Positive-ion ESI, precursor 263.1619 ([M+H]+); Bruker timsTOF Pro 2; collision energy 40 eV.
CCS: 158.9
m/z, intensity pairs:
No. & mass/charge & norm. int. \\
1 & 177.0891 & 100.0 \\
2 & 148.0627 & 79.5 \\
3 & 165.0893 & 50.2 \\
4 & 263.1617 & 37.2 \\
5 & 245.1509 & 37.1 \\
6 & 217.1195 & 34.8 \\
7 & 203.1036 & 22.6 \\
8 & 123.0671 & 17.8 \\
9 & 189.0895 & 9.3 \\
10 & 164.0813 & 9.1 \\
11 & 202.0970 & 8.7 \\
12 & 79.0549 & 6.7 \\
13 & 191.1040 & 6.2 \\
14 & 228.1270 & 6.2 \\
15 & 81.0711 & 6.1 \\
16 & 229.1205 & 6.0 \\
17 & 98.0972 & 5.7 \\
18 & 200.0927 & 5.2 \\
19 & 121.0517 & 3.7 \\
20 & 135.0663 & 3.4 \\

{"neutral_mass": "262.1542", "precursor_ion": "C12H19N6O+", "fragments": "245.1509 C12H17N6+, 217.1195 C10H13N6+, 203.1036 C9H11N6+, 189.0895 C8H9N6+, 177.0891 C7H9N6+, 165.0893 C6H9N6+, 148.0627 C6H6N5+, 79.0549 C6H7+", "neutral_losses": "H2O (water) to 245.1509", "formula": "C12H18N6O", "rdbe": "7", "groups": "alcohol; aniline nitrogen; pyrrolidine; pyrazole; pyrimidine", "smiles": "CC1CCN(c2nc(N)nc3c2cnn3C)C1CO"}
